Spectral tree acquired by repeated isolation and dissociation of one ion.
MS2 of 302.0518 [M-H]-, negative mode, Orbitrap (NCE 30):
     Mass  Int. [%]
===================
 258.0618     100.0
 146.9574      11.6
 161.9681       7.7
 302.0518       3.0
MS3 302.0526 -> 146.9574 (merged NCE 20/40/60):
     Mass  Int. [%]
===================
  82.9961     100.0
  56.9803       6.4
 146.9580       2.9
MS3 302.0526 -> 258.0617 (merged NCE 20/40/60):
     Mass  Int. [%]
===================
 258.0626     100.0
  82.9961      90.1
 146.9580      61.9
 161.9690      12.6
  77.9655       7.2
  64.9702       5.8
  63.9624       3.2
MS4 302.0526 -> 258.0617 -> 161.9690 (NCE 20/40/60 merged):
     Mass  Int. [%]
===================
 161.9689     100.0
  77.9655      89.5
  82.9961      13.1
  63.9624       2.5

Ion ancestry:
C12H16NO4S2- -(C8H13NO2)-> C4H3O2S2-
C12H16NO4S2- -(CO2)-> C11H16NO2S2- -(C7H12)-> C4H4NO2S2-
Question: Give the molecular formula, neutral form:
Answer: C12H17NO4S2
Question: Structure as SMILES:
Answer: CC(C)C1(C(=O)O)CCN(S(=O)(=O)c2cccs2)C1
